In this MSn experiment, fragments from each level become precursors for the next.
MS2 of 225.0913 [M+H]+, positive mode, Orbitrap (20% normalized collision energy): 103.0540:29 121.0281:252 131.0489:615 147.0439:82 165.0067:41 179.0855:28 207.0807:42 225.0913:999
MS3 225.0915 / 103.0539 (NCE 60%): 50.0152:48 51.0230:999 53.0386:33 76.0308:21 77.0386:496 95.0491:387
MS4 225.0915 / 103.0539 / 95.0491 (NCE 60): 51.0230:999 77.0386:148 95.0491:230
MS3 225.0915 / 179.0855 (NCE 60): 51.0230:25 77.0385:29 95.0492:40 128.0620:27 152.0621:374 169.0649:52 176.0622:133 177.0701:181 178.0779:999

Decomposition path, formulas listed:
C15H13O2+, minus C7H6O2 gives C8H7+
C15H13O2+, minus CH2O2 gives C14H11+
{"formula": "C15H12O2", "name": "4'-Hydroxychalcone", "smiles": "O=C(C=Cc1ccccc1)c1ccc(O)cc1"}
